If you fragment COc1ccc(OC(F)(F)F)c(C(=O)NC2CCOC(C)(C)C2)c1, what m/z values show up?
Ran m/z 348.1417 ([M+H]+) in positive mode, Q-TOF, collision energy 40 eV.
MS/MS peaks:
strong (>30%): 95.086 [C7H11+] 151.040 153.035 196.041 219.027 [C9H6F3O3+]
medium (5-30%): 69.071 [C5H9+] 125.040 216.048
weak (<5%): 67.055 [C5H7+] 83.086 [C6H11+] 95.030 110.018 113.097 [C7H13O+] 123.045 150.055 [C8H8NO2+] 236.055 [C9H9F3NO3+]
